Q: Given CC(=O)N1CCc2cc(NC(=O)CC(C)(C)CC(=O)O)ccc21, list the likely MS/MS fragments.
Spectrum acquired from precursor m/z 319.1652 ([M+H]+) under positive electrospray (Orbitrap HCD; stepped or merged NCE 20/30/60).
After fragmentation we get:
301.1545:100[C17H21N2O3+] 133.0759:63[C8H9N2+] 177.1023:39[C10H13N2O+] 83.0490:22[C5H7O+] 273.1597:21[C16H21N2O2+] 135.0916:14[C8H11N2+] 175.0866:13[C10H11N2O+] 319.1650:9[C17H23N2O4+] 55.0542:6[C4H7+] 203.0815:5[C11H11N2O2+] 259.1439:5[C15H19N2O2+] 134.0837:4[C8H10N2+] 161.0709:4[C9H9N2O+] 143.0703:3[C7H11O3+] 69.0698:3[C5H9+] 73.0647:3[C4H9O+] 115.0753:3[C6H11O2+] 71.0854:2[C5H11+]
